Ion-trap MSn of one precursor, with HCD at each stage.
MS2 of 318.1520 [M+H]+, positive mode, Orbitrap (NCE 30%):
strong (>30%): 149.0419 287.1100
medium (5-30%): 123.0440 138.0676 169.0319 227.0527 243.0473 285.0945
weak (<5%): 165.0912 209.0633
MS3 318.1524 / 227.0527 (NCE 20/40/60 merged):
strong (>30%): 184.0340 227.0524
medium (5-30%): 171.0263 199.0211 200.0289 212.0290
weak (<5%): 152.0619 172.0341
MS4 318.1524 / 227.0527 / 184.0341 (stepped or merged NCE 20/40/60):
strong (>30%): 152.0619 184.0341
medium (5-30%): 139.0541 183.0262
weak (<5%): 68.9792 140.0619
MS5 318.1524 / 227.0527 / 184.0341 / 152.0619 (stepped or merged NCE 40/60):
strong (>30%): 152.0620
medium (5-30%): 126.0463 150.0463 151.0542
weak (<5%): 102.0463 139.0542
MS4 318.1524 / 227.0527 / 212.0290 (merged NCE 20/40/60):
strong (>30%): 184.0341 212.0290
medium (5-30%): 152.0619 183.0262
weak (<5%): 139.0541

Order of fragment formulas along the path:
C18H24NO2S+, minus C4H13NO gives C14H11OS+, minus C2H3O gives C12H8S+, minus S gives C12H8+
C18H24NO2S+, minus C4H13NO gives C14H11OS+, minus CH3 gives C13H8OS+
Empirical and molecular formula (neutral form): C18H23NO2S
Assigned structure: CNC(C)Cc1ccccc1Sc1ccc(OC)c(OC)c1
